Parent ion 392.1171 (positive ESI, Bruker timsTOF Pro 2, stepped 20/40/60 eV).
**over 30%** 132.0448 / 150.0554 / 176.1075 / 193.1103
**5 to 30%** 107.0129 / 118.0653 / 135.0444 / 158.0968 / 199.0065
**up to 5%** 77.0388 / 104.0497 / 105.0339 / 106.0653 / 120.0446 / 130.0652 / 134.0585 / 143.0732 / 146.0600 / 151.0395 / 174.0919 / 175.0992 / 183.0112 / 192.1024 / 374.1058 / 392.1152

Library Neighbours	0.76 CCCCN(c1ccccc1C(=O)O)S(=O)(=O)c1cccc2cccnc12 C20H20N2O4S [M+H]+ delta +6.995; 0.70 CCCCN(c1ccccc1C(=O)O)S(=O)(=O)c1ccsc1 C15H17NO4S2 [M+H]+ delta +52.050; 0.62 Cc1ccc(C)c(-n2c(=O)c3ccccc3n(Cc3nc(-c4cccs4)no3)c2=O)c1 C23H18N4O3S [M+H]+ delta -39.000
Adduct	[M+H]+
Formula	C19H21NO6S
Smiles	CCCCN(c1ccccc1C(=O)O)S(=O)(=O)c1ccc2c(c1)OCCO2
